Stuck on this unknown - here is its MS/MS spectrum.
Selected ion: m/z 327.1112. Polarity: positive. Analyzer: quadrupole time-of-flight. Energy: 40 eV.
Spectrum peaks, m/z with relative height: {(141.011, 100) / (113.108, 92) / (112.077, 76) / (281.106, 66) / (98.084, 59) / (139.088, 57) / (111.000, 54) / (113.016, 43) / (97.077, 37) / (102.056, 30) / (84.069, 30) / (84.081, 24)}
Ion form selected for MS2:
[M+H]+
Molecular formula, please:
C15H19ClN2O4
SMILES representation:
CC(C(=O)O)N1CCN(C(=O)COc2ccc(Cl)cc2)CC1
